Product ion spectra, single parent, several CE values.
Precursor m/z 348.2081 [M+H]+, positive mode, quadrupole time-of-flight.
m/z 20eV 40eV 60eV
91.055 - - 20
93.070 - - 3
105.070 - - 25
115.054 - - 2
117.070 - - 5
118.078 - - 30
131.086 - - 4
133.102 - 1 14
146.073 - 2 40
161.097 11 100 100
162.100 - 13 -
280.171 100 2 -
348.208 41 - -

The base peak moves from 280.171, C19H22NO+, at the lowest energy to 161.097, C11H13O+, at the highest.
Main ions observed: 280.171 C19H22NO+, 161.097 C11H13O+, 133.102 C10H13+, 118.078 C9H10+, 105.070 C8H9+, 91.055 C7H7+
Based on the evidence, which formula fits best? C22H25N3O
In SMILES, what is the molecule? CC(C)(C)c1ccc(C(=O)NCc2ccc(Cn3ccnc3)cc2)cc1
Name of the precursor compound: 4-tert-butyl-N-({4-[(1H-imidazol-1-yl)methyl]phenyl}methyl)benzamide
